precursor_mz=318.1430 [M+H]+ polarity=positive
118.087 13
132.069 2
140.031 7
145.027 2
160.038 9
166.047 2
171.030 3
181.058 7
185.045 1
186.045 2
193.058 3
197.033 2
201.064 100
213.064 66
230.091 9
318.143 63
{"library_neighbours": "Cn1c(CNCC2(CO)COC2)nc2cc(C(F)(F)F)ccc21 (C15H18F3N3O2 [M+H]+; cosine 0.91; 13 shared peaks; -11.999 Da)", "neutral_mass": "317.1351", "candidate_formulas": "C14H18F3N3O2 (+1.9 ppm), C16H25ClFNS (-7.3 ppm), C13H20FN3O5 (-9.4 ppm), C13H24N3O2PS (+9.6 ppm); 39 CHNOPSFCl formulas within 10 ppm", "formula": "C14H18F3N3O2", "fragments": "213.064 C10H8F3N2+, 201.064 C9H8F3N2+, 118.087 C5H12NO2+", "smiles": "Cn1c(CNC(C)(CO)CO)nc2cc(C(F)(F)F)ccc21", "name": "2-methyl-2-({[1-methyl-5-(trifluoromethyl)-1H-1,3-benzodiazol-2-yl]methyl}amino)propane-1,3-diol", "instrument": "Bruker timsTOF Pro 2", "collision_energy": "20/40/60 eV combined", "ccs": "171.0"}
